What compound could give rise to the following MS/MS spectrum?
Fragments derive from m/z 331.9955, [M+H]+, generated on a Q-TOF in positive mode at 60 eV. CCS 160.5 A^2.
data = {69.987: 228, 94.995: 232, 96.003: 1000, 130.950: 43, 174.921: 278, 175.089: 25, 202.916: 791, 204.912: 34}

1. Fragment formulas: 202.916 C6H4BrOS+; 174.921 C5H4BrS+; 96.003 C5H4S+; 94.995 C5H3S+
2. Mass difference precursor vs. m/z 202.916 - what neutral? C6H11NO2
3. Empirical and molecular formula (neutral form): C12H14BrNO3S
4. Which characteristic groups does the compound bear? carboxylic acid; amide; piperidine; thiophene; aryl bromide
5. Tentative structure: C(=O)(O)C1CCCCN1C(=O)c1cc(Br)c(C)s1
